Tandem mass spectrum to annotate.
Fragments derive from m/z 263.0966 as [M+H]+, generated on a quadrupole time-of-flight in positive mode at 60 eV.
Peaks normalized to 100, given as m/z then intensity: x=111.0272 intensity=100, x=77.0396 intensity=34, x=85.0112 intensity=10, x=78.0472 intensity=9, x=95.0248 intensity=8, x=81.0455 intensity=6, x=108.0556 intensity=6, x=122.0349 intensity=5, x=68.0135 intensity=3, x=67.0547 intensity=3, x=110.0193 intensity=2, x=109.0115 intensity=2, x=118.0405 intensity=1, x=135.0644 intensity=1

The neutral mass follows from [M+H]+ as 263.0966 - 1.0073 = 262.0893 Da.
There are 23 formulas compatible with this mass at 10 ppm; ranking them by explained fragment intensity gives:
C12H14N4OS +1.9 ppm, 99%
C9H15FN4O2S -2.5 ppm, 99%
C10H19N2O2PS -4.4 ppm, 99%
C9H12F2N4O3 +6.0 ppm, 99%
No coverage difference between C12H14N4OS and C9H12F2N4O3 was observed; formula = C12H14N4OS (+1.9 ppm, RDBE 8).
Proposed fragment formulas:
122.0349 C5H4N3O+, loss of C7H11NS
111.0272 C6H7S+, loss of C6H8N4O
108.0556 C5H6N3+, loss of C7H9NOS
85.0112 C4H5S+, loss of C8H10N4O
81.0455 C4H5N2+, loss of C8H10N2OS
The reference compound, CC(c1cccs1)N(C)C(=O)c1cncnc1N, has the formula C12H14N4OS.
Any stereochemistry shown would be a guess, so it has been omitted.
